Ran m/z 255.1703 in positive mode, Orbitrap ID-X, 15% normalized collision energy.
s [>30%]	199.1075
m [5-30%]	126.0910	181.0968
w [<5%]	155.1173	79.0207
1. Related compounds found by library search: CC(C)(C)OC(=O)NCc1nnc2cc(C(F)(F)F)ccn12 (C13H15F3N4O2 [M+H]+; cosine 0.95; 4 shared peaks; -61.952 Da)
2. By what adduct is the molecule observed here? [M+H]+
3. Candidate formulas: C13H22N2O3 (-0.1 ppm), C8H23ClN6O (+3.3 ppm), C10H23FN2O4 (-4.6 ppm); 5 CHNOPSFCl formulas within 5 ppm
4. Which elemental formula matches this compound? C13H22N2O3
5. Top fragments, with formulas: 199.1075 C9H15N2O3+, 181.0968 C9H13N2O2+, 126.0910 C7H12NO+
6. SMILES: CC(C)(C)OC(=O)N1CCC2(CCC(=O)N2)CC1
